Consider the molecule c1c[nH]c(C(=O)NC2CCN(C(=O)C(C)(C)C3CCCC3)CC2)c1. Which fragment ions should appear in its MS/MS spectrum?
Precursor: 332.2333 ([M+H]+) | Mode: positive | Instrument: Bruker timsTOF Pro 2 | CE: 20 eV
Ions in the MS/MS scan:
DOMINANT: [111.118 [C8H15+]]
INTERMEDIATE: [69.070 [C5H9+], 176.119 [C10H14N3+], 194.129 [C10H16N3O+], 332.234 [C19H30N3O2+]]
MINOR: [84.081 [C5H10N+]]
Ion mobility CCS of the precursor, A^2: 181.6
